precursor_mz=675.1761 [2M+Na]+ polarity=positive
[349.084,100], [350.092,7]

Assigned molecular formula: C14H18N2O5S
Enter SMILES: CN1CCN(S(=O)(=O)c2ccc(CC(=O)O)cc2)CCC1=O
Instrument: Bruker timsTOF Pro 2
CE: 60 eV
CCS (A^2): 240.2
